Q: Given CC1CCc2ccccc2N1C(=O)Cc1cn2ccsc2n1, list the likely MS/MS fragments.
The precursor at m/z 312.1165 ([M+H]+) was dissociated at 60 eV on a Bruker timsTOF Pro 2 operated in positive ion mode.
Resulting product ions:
104.050 / 3 C7H6N+
106.065 / 10 C7H8N+
110.006 / 5
111.001 / 48
130.065 / 3 C9H8N+
131.073 / 9 C9H9N+
132.045 / 2 C8H6NO+
137.017 / 100 C6H5N2S+
146.097 / 3 C10H12N+
174.092 / 5 C11H12NO+
